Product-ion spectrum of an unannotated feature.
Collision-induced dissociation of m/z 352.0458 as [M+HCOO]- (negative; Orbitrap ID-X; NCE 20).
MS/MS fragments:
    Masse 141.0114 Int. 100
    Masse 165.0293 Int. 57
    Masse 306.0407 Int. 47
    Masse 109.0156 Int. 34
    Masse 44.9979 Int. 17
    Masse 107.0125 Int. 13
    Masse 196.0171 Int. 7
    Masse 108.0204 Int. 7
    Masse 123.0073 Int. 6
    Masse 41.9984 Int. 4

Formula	C12H10ClN5O3
Smiles	o1nc(-c2nonc2N)nc1COc1ccc(Cl)cc1C
